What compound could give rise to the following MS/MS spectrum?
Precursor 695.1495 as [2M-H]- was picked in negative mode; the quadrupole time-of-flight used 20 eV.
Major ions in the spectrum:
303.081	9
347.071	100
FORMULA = C16H16N2O5S
RDBE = 10
SMILES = CNC(=O)c1ccc(S(=O)(=O)Nc2cccc(CC(=O)O)c2)cc1
